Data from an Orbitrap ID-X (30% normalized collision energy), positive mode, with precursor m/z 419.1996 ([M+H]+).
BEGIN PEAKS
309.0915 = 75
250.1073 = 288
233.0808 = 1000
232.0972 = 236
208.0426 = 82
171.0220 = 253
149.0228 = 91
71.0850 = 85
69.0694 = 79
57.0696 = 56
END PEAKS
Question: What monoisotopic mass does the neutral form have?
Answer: 418.1926
Question: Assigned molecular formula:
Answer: C22H30N2O4S
Question: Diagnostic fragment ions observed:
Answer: 69.0694 = prenyl cation; 57.0696 = butyl cation
Question: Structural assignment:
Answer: C(=O)(OC1CCC(C)C(C)C1)C1=C(C)NC(=S)NC1c1cc(OC)ccc1OC
